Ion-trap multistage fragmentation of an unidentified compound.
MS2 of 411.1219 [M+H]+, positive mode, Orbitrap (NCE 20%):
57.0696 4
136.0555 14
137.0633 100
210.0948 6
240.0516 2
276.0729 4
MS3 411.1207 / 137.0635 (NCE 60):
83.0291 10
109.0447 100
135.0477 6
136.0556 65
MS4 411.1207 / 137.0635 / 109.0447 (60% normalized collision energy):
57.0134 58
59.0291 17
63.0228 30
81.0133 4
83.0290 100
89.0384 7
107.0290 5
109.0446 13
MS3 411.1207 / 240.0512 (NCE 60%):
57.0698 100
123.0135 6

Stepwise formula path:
C19H24FN2O3S2+, minus C8H10FNO2 gives C11H14NOS2+
Formula: C19H23FN2O3S2
Smiles: CC(C)(C)C(=O)NCCc1ccc(S(=O)(=O)N2CCc3cc(F)ccc32)s1
Name: N-(2-{5-[(5-fluoro-2,3-dihydro-1H-indol-1-yl)sulfonyl]thiophen-2-yl}ethyl)-2,2-dimethylpropanamide
